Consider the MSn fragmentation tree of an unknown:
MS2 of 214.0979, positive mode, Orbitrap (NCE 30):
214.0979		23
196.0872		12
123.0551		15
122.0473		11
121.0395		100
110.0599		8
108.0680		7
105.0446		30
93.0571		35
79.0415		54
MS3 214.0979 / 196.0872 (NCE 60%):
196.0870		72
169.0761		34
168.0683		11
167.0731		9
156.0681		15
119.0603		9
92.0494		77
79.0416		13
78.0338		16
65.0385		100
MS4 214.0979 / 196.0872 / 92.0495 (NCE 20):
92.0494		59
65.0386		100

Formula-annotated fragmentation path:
C12H12N3O+, minus H2O gives C12H10N3+, minus C6H4N2 gives C6H6N+
ADDUCT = [M+H]+
FORMULA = C12H11N3O
CLASS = Organoheterocyclic compounds > Pyridines and derivatives > Pyridinecarboxylic acids and derivatives
SMILES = O=C(NNc1ccccc1)c1ccncc1
